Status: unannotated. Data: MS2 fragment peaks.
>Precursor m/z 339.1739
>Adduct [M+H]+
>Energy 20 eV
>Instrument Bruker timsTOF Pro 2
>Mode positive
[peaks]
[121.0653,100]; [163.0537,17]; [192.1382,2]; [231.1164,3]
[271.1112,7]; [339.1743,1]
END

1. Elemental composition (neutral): C17H26N2O3S
2. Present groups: methoxy; sulfonamide; benzene ring; pyrrolidine
3. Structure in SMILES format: N(Cc1ccc(OC)cc1)(C(C)C1CC1)S(=O)(=O)N1CCCC1
